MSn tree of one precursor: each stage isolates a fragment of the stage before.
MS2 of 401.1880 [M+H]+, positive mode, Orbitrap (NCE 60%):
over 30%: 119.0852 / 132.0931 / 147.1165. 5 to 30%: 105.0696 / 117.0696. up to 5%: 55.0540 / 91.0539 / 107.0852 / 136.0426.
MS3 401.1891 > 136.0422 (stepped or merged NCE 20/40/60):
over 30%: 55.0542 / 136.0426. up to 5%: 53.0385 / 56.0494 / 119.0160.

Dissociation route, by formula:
C22H29N2O3S+ -(C18H19NO)-> C4H10NO2S+
FORMULA: C22H28N2O3S
SMILES: CC(C)(C)c1ccc(CN(C(=O)Nc2ccccc2)C2CCS(=O)(=O)C2)cc1
